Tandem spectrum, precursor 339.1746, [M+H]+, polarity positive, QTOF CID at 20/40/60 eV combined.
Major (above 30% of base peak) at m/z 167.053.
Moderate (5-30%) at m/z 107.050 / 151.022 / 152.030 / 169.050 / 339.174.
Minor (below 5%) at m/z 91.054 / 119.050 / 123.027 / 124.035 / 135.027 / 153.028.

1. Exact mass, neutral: 338.1664
2. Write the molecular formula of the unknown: C17H26N2O3S
3. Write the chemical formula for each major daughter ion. 167.053 C9H11OS+; 152.030 C8H8OS+; 151.022 C8H7OS+; 107.050 C7H7O+; 91.054 C7H7+
4. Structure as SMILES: COc1cc(CN(C)C(=O)NCCC2CCCO2)ccc1SC
